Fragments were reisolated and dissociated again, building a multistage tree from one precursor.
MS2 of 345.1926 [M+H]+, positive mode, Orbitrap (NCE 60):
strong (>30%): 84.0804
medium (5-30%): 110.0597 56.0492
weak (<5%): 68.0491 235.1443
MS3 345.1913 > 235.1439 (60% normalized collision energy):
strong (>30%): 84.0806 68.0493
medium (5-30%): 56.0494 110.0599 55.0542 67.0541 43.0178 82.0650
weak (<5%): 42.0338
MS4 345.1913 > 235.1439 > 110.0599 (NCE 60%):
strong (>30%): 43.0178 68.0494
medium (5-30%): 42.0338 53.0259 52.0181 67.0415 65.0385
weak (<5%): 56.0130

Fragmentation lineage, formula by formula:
C18H25N4O3+ -(C5H6N2O)-> C13H19N2O2+ -(C7H11NO)-> C6H8NO+
Question: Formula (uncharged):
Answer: C18H24N4O3
Question: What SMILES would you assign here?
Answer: Cc1ccc(OC2CCCN(C(=O)CCc3c(C)noc3C)C2)nn1
